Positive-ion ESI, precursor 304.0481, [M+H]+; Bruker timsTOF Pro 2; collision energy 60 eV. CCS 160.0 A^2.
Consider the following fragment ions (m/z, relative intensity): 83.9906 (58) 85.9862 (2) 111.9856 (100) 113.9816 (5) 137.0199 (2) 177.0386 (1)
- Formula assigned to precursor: C10H9F3N5OS+
- Single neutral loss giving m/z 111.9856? C6H7F3N4
- Formula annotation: C10H8F3N5OS
- SMILES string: N1(C(=O)c2cscn2)CCn2c(nnc2C(F)(F)F)C1
